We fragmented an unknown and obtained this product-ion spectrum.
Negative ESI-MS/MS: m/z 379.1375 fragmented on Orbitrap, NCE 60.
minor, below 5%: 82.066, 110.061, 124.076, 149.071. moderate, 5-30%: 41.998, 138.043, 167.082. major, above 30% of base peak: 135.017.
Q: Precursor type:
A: [M-H]-
Q: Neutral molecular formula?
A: C18H19F3N4O2
Q: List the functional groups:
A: amide, benzene ring, pyrazole, trifluoromethyl
Q: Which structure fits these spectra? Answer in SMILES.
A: CNC(=O)C1(NC(=O)c2cccc(-n3nccc3C(F)(F)F)c2)CCCC1
